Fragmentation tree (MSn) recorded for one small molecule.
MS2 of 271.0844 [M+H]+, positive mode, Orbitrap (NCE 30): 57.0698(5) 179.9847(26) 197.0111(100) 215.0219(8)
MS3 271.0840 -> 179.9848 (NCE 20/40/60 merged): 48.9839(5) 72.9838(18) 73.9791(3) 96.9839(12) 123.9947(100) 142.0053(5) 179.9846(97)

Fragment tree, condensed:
C12H16ClN2O3+ -(C4H13NO)-> C8H3ClNO2+
formula: C12H15ClN2O3
smiles: CC(C)(C)NC(=O)Nc1ccc(Cl)c(C(=O)O)c1
